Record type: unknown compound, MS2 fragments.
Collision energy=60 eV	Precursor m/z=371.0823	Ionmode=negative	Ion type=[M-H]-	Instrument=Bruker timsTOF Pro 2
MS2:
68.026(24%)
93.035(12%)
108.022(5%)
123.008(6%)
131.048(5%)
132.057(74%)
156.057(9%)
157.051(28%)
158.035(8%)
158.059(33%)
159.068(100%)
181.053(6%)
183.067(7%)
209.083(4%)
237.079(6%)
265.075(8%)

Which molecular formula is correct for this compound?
C17H16N4O4S
Structural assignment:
O=S(=O)(Nc1cccc(-n2cnnc2)c1)c1ccc2c(c1)OCCCO2
